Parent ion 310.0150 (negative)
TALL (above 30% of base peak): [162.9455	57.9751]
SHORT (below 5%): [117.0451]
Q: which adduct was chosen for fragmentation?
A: [M-H]-
Q: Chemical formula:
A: C12H13N3OS3
Q: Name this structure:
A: 3-{[3-(methylsulfanyl)-1,2,4-thiadiazol-5-yl]sulfanyl}-N-phenylpropanamide
Q: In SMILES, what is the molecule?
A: c1cccc(NC(=O)CCSc2nc(SC)ns2)c1
Q: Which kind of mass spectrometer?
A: Orbitrap ID-X
Q: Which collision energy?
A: NCE 30%
